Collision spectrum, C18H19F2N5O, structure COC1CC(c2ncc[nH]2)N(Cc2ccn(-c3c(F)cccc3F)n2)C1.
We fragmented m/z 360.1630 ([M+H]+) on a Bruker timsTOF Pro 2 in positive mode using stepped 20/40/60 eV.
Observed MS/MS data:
BIG PEAKS (above 30% of base peak): 193.058 292.127. MID-SIZE PEAKS (5-30%): 140.032 153.040 260.100 360.163. SMALL PEAKS (below 5%): 166.047 173.052.
Collision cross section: 178.7
